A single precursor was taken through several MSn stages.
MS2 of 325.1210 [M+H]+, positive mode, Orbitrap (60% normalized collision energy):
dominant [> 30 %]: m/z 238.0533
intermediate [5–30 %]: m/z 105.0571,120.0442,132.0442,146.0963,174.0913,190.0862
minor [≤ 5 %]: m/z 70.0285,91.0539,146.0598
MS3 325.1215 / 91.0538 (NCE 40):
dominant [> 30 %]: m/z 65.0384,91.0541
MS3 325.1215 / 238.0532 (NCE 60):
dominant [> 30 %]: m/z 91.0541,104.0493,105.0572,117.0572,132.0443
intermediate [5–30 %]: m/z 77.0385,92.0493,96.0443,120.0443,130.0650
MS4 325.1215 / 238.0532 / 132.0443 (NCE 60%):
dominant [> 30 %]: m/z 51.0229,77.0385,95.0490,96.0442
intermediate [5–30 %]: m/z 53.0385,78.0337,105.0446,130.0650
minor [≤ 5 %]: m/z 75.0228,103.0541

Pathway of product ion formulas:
C15H21N2O4S+, minus C4H9NO gives C11H12NO3S+, minus C3H6O2S gives C8H6NO+
Formula	C15H20N2O4S
Smiles	O=C(c1ccc(N2CCCCS2(=O)=O)cc1)N1CCOCC1
